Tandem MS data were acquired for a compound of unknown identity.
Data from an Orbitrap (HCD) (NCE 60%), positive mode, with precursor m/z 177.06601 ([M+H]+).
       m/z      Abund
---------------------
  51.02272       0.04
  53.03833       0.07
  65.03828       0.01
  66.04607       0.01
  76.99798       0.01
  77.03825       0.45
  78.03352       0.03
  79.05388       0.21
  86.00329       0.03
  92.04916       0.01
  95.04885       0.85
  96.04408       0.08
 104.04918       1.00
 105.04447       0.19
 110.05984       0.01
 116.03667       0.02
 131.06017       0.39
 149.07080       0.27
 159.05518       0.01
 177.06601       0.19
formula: C9H8N2O2
name: 7-methylimidazo[1,2-a]pyridine-2-carboxylic acid
smiles: Cc1ccn2cc(C(=O)O)nc2c1
